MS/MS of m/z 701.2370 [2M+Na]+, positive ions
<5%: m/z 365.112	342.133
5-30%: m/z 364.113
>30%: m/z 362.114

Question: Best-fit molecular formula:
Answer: C17H22ClNO4
Question: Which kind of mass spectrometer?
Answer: Bruker timsTOF Pro 2
Question: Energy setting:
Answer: 20 eV
Question: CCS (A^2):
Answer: 272.0
